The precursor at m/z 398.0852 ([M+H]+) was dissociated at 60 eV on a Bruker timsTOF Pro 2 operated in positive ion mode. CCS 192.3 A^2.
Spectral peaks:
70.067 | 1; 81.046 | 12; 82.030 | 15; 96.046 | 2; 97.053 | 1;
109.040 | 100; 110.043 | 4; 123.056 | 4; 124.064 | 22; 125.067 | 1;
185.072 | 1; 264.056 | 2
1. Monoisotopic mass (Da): 397.0766
2. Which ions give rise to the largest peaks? 124.064 C6H8N2O+, 123.056 C6H7N2O+, 109.040 C5H5N2O+, 81.046 C4H5N2+
3. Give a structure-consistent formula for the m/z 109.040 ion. C5H5N2O+
4. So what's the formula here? C16H19N3O5S2
5. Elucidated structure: COc1ccc(NS(=O)(=O)c2ccc(S(=O)(=O)N3CCCC3)cc2)cn1
